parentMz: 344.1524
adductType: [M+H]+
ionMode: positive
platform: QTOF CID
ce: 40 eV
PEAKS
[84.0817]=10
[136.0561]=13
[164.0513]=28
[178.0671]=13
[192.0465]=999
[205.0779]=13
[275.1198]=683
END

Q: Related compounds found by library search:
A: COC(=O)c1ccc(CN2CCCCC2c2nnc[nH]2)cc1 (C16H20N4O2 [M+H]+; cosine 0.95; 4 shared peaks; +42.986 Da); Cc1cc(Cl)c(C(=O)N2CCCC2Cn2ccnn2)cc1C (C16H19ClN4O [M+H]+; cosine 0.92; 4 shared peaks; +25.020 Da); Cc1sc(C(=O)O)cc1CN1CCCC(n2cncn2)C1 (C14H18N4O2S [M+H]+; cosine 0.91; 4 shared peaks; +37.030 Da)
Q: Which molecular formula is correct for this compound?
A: C17H18FN5O2
Q: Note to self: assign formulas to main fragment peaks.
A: 275.1198 C15H16FN2O2+, 192.0465 C10H7FNO2+
Q: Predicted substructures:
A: amide, lactam, benzene ring, pyrrolidine, aryl fluoride
Q: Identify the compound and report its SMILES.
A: C1CC(=O)Nc2cc(F)c(C(=O)N3CCCC3Cn3ccnn3)cc21
